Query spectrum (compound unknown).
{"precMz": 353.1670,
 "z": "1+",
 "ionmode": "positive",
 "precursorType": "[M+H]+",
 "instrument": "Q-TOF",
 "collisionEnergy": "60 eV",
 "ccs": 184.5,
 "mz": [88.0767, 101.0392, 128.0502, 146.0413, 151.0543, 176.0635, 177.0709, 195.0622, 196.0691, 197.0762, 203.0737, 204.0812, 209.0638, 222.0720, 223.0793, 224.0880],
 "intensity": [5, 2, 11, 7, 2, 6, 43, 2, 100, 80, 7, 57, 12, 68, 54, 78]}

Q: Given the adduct [M+H]+, what is the neutral mass? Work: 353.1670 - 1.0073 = 352.1597 Da.
Mass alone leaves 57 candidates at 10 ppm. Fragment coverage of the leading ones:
C21H21FN2O2 +2.9 ppm, 100%
C13H20N8O4 -2.9 ppm, 77%
C13H25FN4O4S +4.7 ppm, 81%
C21H21FN2O2 explains the most fragment signal, so it is taken as the formula (+2.9 ppm, 12 rings plus double bonds).
Breaking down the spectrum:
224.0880 C15H11FN+, loss of C6H11NO2
223.0793 C15H10FN+, loss of C6H12NO2
222.0720 C15H9FN+, loss of C6H13NO2
209.0638 C14H8FN+, loss of C7H14NO2
204.0812 C15H10N+, loss of C6H12FNO2
Solution: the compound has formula C21H21FN2O2 and SMILES O=C(CCc1c(-c2ccccc2)[nH]c2ccc(F)cc12)N1CC(CO)C1.
